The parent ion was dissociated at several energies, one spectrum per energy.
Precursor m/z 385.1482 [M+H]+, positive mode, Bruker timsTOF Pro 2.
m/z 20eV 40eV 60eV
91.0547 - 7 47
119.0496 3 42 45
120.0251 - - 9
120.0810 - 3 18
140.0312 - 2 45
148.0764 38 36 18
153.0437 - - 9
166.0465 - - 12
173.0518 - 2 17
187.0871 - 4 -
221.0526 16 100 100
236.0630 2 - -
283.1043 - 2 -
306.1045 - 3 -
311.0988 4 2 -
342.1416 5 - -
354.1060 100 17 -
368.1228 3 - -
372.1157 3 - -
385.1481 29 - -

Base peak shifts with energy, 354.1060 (C19H14F2N3O2+) first, then 221.0526 (C11H7F2N2O+) at the top of the ramp.
Fragments	354.1060 C19H14F2N3O2+; 221.0526 C11H7F2N2O+; 120.0810 C8H10N+; 119.0496 C8H7O+; 91.0547 C7H7+
Formula	C20H18F2N4O2
Name	1-(2,6-difluorophenyl)-4-methyl-N-{[3-(methylcarbamoyl)phenyl]methyl}-1H-pyrazole-3-carboxamide
Smiles	CNC(=O)c1cccc(CNC(=O)c2nn(-c3c(F)cccc3F)cc2C)c1
